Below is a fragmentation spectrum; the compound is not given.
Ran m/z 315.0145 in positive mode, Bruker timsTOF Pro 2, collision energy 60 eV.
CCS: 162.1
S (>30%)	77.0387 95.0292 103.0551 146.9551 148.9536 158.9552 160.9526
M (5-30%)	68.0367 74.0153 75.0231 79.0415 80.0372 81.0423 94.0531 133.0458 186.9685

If [M+H]+ is correct, the neutral compound is 315.0145 - 1.0073 = 314.0072 Da.
Elemental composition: C12H12BrFN2O2, +1.9 ppm, RDBE 7.
My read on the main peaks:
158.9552 C4H4BrN2+, loss of C8H9FO2
146.9551 C3H4BrN2+, loss of C9H9FO2
95.0292 C6H4F+, loss of C6H9BrN2O2
80.0372 C4H4N2+, loss of C8H9BrFO2
77.0387 C6H5+, loss of C6H8BrFN2O2; phenyl
Portions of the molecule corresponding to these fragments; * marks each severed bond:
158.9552 *Cn1cc(Br)cn1
146.9551 *n1cc(Br)cn1
95.0292 *c1ccc(F)cc1
80.0372 *Cn1cc(*)cn1
In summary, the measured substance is OC(COc1ccc(F)cc1)Cn1cc(Br)cn1, of composition C12H12BrFN2O2.
